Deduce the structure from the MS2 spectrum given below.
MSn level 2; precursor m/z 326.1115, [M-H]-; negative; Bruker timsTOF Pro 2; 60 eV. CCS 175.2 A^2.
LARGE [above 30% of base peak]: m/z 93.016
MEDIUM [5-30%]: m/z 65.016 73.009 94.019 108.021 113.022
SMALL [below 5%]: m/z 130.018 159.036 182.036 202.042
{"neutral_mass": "327.1183", "precursor_ion": "C18H14F2N3O-", "fragments": "182.036 C10H4N3O-; 113.022 C6H3F2-; 108.021 C4H2N3O-", "formula": "C18H15F2N3O", "rdbe": "12", "groups": "amide, benzene ring, pyrazole, aryl fluoride", "smiles": "O=C(Nc1ccnn1CCc1ccccc1)c1ccc(F)cc1F", "name": "2,4-difluoro-N-[1-(2-phenylethyl)-1H-pyrazol-5-yl]benzamide"}
